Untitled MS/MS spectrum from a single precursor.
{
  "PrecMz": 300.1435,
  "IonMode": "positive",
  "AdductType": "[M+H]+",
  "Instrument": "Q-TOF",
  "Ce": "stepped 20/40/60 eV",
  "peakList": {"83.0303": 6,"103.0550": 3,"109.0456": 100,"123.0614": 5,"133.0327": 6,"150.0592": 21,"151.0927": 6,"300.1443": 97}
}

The [M+H]+ assignment implies a neutral mass of 300.1435 - 1.0073 = 299.1362 Da.
Accurate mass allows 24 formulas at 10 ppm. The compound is C15H22FNO2S (+2.3 ppm, 5 rings plus double bonds).
Diagnostic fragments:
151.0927 C10H12F+, loss of C5H11NO2S
150.0592 C5H12NO2S+, loss of C10H11F
133.0327 C5H9O2S+, loss of C10H14FN
123.0614 C8H8F+, loss of C7H15NO2S
109.0456 C7H6F+, loss of C8H17NO2S; fluorobenzyl
The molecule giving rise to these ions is CC(C)(CNC1CCCS(=O)(=O)C1)c1ccccc1F (C15H22FNO2S).
